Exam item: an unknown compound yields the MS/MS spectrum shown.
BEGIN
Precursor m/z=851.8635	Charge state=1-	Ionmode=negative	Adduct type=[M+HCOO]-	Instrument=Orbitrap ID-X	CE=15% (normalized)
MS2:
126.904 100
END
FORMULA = C18H24I3N3O9
SMILES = O=C(NCC(O)CO)c1c(I)c(C(=O)NCC(O)CO)c(I)c(N(CCO)C(=O)CO)c1I
NAME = ioversol
